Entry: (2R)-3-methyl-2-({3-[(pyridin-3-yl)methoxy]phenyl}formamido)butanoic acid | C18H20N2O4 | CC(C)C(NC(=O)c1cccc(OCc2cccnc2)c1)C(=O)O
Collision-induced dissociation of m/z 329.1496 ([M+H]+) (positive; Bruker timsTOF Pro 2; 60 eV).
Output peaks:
92.051(100) <C6H6N+>
117.058(4)
127.055(3)
128.050(3)
128.063(9)
129.071(8)
130.066(4)
141.058(3)
154.066(20) <C11H8N+>
156.081(21) <C11H10N+>
166.066(4) <C12H8N+>
167.074(7) <C12H9N+>
183.069(5) <C12H9NO+>
184.076(3) <C12H10NO+>
